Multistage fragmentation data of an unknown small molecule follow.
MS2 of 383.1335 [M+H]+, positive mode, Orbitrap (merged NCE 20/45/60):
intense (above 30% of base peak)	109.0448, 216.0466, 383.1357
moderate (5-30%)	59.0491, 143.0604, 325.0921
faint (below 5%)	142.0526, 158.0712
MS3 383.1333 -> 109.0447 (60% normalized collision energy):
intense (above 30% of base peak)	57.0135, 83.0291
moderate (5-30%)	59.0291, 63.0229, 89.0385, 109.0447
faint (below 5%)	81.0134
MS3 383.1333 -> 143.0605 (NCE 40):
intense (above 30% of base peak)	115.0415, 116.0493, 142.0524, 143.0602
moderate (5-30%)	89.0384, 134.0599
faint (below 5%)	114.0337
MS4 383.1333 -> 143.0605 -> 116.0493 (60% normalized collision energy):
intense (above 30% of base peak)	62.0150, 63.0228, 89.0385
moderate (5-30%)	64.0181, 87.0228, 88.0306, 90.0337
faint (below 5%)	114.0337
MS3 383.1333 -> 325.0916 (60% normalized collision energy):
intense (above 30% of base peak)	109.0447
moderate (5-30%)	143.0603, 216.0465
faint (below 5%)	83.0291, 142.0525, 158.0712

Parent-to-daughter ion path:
C20H20FN4OS+ -(C13H14N4OS)-> C7H6F+
C20H20FN4OS+ -(C3H6O)-> C17H14FN4S+
MolecularFormula: C20H19FN4OS. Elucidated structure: COCCn1c(SCc2ccccc2F)nnc1-c1c[nH]c2ccccc12.
